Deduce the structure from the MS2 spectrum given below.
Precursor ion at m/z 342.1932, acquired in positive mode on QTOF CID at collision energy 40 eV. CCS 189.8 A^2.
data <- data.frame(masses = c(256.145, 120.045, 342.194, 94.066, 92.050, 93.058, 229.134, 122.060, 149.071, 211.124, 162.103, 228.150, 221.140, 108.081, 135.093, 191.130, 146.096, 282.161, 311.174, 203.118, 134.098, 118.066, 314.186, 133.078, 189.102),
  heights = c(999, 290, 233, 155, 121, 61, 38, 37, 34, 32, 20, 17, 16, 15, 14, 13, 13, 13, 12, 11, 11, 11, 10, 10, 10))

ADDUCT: [M+H]+
FORMULA: C18H23N5O2
SMILES: COCc1n[nH]c(C2CN(C(=O)c3ccnc(C)c3)CC2C2CC2)n1
